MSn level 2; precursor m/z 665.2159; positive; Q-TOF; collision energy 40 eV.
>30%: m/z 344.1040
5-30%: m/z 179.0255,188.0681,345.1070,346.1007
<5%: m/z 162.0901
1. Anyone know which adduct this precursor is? [2M+Na]+
2. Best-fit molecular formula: C15H19N3O3S
3. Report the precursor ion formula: C30H38N6NaO6S2+
4. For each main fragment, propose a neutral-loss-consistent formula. 344.1040 C15H19N3NaO3S+; 188.0681 C9H11NNaO2+; 179.0255 C6H8N2NaOS+
5. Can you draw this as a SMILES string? O=C(NCC1CC2OC1C1CC21)Nc1nc2c(s1)COCC2
